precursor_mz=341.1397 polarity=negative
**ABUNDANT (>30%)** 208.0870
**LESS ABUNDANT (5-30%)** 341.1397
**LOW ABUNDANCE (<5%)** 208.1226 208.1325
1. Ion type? [M-H]-
2. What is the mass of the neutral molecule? 342.1481
3. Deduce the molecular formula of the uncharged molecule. C21H18N4O
4. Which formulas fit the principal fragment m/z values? 208.0870 C13H10N3-
5. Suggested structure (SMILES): O=C(NCc1ccccc1)Nc1c(-c2ccccc2)nc2ccccn12
6. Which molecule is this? 1-BENZYL-3-{2-PHENYLIMIDAZO[1,2-A]PYRIDIN-3-YL}UREA
7. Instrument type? Orbitrap ID-X
8. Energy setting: NCE 20/30/60 merged
